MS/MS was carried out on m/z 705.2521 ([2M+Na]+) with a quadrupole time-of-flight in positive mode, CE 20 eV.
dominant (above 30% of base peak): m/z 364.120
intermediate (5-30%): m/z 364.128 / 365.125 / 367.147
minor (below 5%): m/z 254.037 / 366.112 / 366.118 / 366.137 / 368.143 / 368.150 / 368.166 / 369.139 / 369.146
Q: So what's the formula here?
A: C17H19N5OS
Q: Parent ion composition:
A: C34H38N10NaO2S2+
Q: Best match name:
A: 1-(2-cyanocyclopentyl)-3-{5-[(4-methylphenyl)methyl]-1,3,4-thiadiazol-2-yl}urea
Q: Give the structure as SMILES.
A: Cc1ccc(Cc2nnc(NC(=O)NC3CCCC3C#N)s2)cc1
